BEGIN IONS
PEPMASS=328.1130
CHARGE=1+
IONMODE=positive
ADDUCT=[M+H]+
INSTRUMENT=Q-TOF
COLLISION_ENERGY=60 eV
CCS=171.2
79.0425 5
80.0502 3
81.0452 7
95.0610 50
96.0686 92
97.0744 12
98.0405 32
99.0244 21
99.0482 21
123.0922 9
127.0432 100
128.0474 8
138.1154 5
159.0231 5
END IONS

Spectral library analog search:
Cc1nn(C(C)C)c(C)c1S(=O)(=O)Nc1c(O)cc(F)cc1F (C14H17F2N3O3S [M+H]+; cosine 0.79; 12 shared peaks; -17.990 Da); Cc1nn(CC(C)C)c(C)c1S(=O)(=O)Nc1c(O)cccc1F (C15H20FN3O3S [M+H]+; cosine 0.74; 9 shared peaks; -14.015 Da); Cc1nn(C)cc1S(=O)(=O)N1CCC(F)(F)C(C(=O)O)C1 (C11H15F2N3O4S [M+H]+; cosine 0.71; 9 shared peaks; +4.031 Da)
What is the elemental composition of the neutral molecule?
C14H18FN3O3S
SMILES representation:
c1cc(O)cc(NS(=O)(=O)c2c(C)nn(C(C)C)c2C)c1F
